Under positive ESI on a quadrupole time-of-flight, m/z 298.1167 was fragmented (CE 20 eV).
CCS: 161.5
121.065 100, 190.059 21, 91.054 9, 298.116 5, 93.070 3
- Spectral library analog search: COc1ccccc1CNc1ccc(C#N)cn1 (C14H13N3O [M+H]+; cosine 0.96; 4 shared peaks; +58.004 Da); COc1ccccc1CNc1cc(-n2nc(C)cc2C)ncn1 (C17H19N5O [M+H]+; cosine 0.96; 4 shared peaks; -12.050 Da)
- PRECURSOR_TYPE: [M+H]+
- Neutral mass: 297.1089
- Determine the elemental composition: C14H14F3N3O
- Annotated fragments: 190.059 C7H7F3N3+, 121.065 C8H9O+, 93.070 C7H9+, 91.054 C7H7+
- Can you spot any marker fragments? 91.054 = benzyl/tropylium
- Inferred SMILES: Cc1cc(C(F)(F)F)nc(NCc2ccccc2OC)n1
